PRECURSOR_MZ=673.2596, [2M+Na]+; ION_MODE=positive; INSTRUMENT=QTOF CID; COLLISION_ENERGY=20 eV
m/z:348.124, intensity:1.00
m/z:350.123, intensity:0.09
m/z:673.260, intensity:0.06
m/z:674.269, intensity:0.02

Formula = C16H23NO4S
Precursor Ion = C32H46N2NaO8S2+
